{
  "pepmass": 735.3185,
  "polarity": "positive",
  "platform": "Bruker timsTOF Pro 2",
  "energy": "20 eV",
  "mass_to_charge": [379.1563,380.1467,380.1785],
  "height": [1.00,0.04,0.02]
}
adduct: [2M+Na]+
formula: C19H21FN4O2
precursor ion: C38H42F2N8NaO4+
